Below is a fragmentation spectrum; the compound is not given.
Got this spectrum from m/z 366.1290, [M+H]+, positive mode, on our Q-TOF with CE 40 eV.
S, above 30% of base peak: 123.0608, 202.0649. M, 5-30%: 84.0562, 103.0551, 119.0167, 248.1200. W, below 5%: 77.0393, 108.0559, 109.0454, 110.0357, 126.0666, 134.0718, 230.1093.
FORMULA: C17H20FN3O3S
NAME: N-[1-(1,1-dioxo-1lambda6-thiolan-3-yl)-1H-pyrazol-5-yl]-3-(4-fluorophenyl)butanamide
SMILES: CC(CC(=O)Nc1ccnn1C1CCS(=O)(=O)C1)c1ccc(F)cc1
